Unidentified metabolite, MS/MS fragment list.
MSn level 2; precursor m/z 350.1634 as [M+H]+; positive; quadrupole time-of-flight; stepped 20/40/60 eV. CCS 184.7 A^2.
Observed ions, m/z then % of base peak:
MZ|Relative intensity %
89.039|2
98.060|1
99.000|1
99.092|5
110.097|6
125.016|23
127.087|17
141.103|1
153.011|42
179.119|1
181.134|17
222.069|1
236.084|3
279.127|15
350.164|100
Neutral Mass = 349.1557
Diagnostic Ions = 125.016 = chlorobenzyl
Formula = C18H24ClN3O2
Smiles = Cc1c(Cl)cccc1C(=O)NC1CCN(C2CCN(C)C2=O)CC1
